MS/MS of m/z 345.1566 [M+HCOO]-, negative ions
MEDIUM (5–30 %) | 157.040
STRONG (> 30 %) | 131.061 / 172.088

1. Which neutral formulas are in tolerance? C16H20N4O2 (-0.8 ppm), C9H17FN10O (+4.4 ppm), C9H25FN6S2 (+5.9 ppm), C14H25N2O3P (-6.3 ppm), C10H22F2N4O4 (-8.4 ppm); 26 CHNOPSFCl formulas within 10 ppm
2. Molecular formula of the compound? C16H20N4O2
3. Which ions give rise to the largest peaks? 172.088 C10H10N3-
4. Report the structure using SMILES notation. Cc1nn(-c2ccccc2)cc1NC(=O)NC1CCCOC1
5. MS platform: Bruker timsTOF Pro 2
6. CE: 40 eV
7. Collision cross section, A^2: 189.8
